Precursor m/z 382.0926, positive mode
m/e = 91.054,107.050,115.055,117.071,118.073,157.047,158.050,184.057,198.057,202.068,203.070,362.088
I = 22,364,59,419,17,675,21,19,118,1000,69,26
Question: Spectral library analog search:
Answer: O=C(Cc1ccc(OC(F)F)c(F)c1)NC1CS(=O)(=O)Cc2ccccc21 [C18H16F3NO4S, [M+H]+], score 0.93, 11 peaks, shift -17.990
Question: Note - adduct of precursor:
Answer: [M+H]+
Question: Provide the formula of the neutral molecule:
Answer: C18H17F2NO4S
Question: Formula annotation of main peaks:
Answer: 157.047 C8H7F2O+; 107.050 C7H7O+
Question: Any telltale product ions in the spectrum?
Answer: 107.050 = hydroxybenzyl, 91.054 = benzyl/tropylium
Question: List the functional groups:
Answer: amide, sulfone, benzene ring
Question: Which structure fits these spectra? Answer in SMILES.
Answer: S1(=O)(=O)Cc2ccccc2C(NC(=O)Cc2ccc(OC(F)F)cc2)C1
Question: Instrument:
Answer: Bruker timsTOF Pro 2
Question: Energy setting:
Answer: stepped 20/40/60 eV
Question: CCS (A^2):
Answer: 186.5
